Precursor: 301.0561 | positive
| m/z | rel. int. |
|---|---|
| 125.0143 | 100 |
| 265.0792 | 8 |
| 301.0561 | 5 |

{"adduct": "[M+H]+", "formula": "C16H13ClN2S", "rdbe": "11", "smiles": "Cc1nc(SCc2ccc(Cl)cc2)nc2ccccc12", "instrument": "Orbitrap ID-X", "collision_energy": "NCE 30%"}
